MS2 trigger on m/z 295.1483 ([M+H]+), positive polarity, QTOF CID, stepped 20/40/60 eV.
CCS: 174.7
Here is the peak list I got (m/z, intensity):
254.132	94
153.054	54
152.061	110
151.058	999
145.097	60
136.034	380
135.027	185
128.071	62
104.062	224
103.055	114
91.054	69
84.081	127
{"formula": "C15H22N2O2S", "smiles": "CSc1ccc(C(C)NC(=O)N2CCC(C)(O)C2)cc1"}
